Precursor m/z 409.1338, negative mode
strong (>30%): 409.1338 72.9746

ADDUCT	[M-H]-
CANDIDATE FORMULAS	C17H27FO8S (0.0 ppm), C21H22N4O3S (-0.5 ppm), C19H16F2N8O (-1.1 ppm), C16H23ClN8OS (+1.6 ppm), C19H27N2O4PS (-4.5 ppm); 88 CHNOPSFCl formulas within 5 ppm
FORMULA	C21H22N4O3S
RDBE	13
NAME	N-{3-[4-(PYRIDIN-2-YL)PIPERAZINE-1-CARBONYL]PHENYL}-5,6-DIHYDRO-1,4-OXATHIINE-2-CARBOXAMIDE
SMILES	O=C(Nc1cccc(C(=O)N2CCN(c3ccccn3)CC2)c1)C1=CSCCO1
INSTRUMENT	Orbitrap ID-X
COLLISION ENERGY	NCE 20
